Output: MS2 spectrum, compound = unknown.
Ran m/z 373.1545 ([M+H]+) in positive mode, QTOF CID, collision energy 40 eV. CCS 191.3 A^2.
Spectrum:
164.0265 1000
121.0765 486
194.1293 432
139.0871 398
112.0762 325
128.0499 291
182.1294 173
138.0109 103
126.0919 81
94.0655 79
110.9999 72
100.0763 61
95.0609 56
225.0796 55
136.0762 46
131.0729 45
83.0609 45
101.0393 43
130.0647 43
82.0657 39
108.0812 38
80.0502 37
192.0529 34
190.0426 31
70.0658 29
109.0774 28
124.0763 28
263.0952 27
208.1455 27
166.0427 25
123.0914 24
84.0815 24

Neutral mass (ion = [M+H]+): 373.1545 - 1.0073 = 372.1472 Da.
formula_candidates=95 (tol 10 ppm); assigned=C18H21ClN6O; error=+1.8 ppm; rdbe=11
The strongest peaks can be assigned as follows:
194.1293 C10H16N3O+, loss of C8H6ClN3
182.1294 C9H16N3O+, loss of C9H6ClN3
139.0871 C7H11N2O+, loss of C11H11ClN4
121.0765 C7H9N2+, loss of C11H13ClN4O
112.0762 C6H10NO+, loss of C12H12ClN5
110.9999 C6H4Cl+, loss of C12H18N6O
100.0763 C5H10NO+, loss of C13H12ClN5; methylene-morpholinium
95.0609 C5H7N2+, loss of C13H15ClN4O
94.0655 C6H8N+, loss of C12H14ClN5O
Interpreted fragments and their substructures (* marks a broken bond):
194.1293 *CN1CCOC(Cn2cc(C)cn2)C1
182.1294 *N1CCOC(Cn2cc(C)cn2)C1
121.0765 *CC(*)Cn1cc(C)cn1
112.0762 *CC1CN(C*)CCO1
Everything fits C1CN(Cc2cn(-c3ccc(Cl)cc3)nn2)CC(Cn2cc(C)cn2)O1, a C18H21ClN6O molecule.
